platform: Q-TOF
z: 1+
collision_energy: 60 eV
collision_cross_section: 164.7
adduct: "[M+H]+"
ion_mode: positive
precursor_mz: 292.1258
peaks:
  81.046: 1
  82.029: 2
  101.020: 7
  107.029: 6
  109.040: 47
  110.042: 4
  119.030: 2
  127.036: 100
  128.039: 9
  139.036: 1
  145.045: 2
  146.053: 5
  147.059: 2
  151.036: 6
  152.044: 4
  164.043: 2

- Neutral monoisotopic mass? 291.1183
- Major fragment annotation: 127.036 C7H5F2+, 109.040 C5H5N2O+, 107.029 C7H4F+
- Mass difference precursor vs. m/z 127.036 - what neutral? C8H11N3O
- Suggest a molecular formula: C15H15F2N3O
- Contained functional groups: amide; benzene ring; pyrazole; aryl fluoride
- Assigned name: N-[cyclopropyl(2,5-difluorophenyl)methyl]-1-methyl-1H-pyrazole-4-carboxamide
- Deduced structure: Cn1cc(C(=O)NC(c2cc(F)ccc2F)C2CC2)cn1
